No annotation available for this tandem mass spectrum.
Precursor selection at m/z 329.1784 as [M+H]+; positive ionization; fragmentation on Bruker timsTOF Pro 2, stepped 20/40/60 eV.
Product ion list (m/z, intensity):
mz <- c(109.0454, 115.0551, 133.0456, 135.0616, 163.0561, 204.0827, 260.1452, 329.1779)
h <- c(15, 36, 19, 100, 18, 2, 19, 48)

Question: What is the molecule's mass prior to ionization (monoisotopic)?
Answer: 328.1699
Question: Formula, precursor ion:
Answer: C18H22FN4O+
Question: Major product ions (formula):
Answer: 260.1452 C16H19FNO+; 163.0561 C10H8FO+; 135.0616 C9H8F+; 133.0456 C9H6F+; 109.0454 C7H6F+
Question: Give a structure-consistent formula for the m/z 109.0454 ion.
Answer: C7H6F+
Question: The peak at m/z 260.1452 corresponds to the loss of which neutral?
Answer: C2H3N3
Question: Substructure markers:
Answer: 109.0454 = fluorobenzyl
Question: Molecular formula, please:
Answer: C18H21FN4O
Question: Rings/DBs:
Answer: 10
Question: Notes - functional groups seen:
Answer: amide, benzene ring, piperidine, aryl fluoride
Question: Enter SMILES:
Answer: O=C(N1CCCC(Cn2cncn2)C1)C1(c2cccc(F)c2)CC1
